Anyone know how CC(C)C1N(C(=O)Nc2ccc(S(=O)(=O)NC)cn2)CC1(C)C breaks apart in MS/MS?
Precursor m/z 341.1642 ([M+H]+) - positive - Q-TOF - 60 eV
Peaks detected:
# abundant, >30%
214.029,120.033,94.054,78.035
# less abundant, 5-30%
188.050,185.002,171.023,137.035,136.028,123.056,121.040,119.025,112.113,111.056,109.040,107.061,93.997,93.046,80.051,77.027
